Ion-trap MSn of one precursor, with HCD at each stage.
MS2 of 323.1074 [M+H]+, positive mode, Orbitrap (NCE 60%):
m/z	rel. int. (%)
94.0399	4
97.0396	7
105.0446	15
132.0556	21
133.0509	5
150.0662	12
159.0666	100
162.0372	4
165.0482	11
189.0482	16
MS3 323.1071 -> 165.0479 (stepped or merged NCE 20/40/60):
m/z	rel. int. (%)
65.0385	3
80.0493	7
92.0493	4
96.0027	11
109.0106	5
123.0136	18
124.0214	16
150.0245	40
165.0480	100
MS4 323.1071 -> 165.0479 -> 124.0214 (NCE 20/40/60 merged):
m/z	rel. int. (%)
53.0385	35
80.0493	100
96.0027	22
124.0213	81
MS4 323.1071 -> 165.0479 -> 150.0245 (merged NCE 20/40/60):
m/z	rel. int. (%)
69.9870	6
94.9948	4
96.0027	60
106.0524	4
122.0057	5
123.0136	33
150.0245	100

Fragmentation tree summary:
C16H15N6S+ -(C8H6N4)-> C8H9N2S+ -(C2H3N)-> C6H6NS+
C16H15N6S+ -(C8H6N4)-> C8H9N2S+ -(CH3)-> C7H6N2S+
1. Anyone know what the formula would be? C16H14N6S
2. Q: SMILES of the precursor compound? CN(c1nc2ccccc2s1)C1CN(c2nccnc2C#N)C1
